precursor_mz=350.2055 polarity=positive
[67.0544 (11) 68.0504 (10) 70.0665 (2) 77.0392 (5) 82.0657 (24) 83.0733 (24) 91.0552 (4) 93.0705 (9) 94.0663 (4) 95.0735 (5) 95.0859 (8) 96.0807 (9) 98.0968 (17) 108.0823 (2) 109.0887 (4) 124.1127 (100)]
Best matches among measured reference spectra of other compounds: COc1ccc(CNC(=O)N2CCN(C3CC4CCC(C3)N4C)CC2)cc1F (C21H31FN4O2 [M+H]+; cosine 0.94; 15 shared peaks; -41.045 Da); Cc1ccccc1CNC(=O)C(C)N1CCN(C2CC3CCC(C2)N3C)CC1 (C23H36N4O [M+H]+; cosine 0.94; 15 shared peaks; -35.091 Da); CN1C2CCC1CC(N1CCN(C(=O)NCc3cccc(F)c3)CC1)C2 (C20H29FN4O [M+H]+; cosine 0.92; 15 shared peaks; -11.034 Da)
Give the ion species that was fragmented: [M+H]+
Which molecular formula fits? C16H26F3N3O2
Proposed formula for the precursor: C16H27F3N3O2+
What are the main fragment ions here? 124.1127 C8H14N+; 98.0968 C6H12N+; 96.0807 C6H10N+; 95.0859 C7H11+; 83.0733 C5H9N+; 82.0657 C5H8N+; 68.0504 C4H6N+; 67.0544 C5H7+
Single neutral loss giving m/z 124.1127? C8H13F3N2O2
Which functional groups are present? amide, tertiary amine, piperidine, piperazine, pyrrolidine, trifluoromethyl
What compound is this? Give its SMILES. C12CCC(CC(N3CCN(C(=O)COCC(F)(F)F)CC3)C1)N2C
Instrument: Bruker timsTOF Pro 2
Energy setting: 60 eV
CCS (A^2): 170.0
